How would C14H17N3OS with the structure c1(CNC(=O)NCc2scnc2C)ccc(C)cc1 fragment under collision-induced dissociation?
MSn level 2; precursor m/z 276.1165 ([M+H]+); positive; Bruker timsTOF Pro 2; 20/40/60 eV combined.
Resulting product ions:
155.0284 100% = C6H7N2OS+, 276.1169 81% = C14H18N3OS+,
113.0301 25% = C5H7NS+, 112.0223 16% = C5H6NS+,
105.0707 13% = C8H9+, 100.0222 9% = C4H6NS+,
86.0063 3% = C3H4NS+, 102.0378 2%,
95.0611 2%, 85.0111 2%
CCS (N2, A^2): 168.7
